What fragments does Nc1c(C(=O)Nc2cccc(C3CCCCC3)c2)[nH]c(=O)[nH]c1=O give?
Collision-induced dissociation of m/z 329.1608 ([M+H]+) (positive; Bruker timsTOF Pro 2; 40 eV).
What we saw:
126.030:100 154.025:61 176.144:14 202.123:7 109.004:5 83.024:4 70.040:4 311.150:3
Collision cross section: 188.3
